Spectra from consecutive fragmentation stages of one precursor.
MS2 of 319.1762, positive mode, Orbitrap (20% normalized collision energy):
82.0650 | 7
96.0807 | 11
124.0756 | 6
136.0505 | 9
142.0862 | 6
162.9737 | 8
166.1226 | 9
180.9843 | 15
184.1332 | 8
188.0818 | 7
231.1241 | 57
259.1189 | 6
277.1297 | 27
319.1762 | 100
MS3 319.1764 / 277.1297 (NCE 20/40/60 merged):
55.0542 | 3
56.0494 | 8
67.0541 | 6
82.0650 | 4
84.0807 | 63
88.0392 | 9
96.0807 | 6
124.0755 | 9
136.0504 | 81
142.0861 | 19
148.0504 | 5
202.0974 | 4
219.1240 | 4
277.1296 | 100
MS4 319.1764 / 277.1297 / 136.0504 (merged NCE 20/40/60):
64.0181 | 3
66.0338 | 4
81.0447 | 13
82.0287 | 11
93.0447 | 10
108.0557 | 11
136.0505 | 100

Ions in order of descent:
C16H23N4O3+, minus C3H6 gives C13H17N4O3+, minus C7H11NO2 gives C6H6N3O+
Question: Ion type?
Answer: [M+H]+
Question: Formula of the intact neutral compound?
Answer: C16H22N4O3
Question: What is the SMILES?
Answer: CCCOCC(=O)N1CCC(n2c(=O)[nH]c3cccnc32)CC1
